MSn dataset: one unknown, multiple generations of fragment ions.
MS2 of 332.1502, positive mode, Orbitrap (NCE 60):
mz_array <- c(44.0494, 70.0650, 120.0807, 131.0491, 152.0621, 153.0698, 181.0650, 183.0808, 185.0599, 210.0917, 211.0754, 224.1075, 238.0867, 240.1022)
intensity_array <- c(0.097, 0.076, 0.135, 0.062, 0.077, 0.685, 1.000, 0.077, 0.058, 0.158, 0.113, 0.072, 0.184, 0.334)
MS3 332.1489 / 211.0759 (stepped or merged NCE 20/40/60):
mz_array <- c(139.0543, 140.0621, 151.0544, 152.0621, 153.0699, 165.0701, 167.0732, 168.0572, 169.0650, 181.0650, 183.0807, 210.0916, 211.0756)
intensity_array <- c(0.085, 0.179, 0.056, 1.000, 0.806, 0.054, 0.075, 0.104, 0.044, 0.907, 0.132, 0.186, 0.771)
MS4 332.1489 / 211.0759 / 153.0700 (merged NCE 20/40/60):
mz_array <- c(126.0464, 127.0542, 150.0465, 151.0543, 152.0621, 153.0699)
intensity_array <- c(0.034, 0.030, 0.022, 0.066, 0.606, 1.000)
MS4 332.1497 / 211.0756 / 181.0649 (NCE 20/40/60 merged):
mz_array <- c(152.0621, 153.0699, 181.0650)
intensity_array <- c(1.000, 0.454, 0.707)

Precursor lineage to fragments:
C18H22NO5+, minus C4H11NO3 gives C14H11O2+, minus C2H2O2 gives C12H9+
C18H22NO5+, minus C4H11NO3 gives C14H11O2+, minus CH2O gives C13H9O+
ADDUCT: [M+H]+
FORMULA: C18H21NO5
CLASS: Tazettine-type amaryllidaceae alkaloids
NP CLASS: Alkaloids > Tyrosine alkaloids
SMILES: COC1C=CC23c4cc5c(cc4COC2(O)CN(C)C3C1)OCO5
NAME: Tazettine
REPORTED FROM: Lycoris radiata, Hippeastrum puniceum, among others
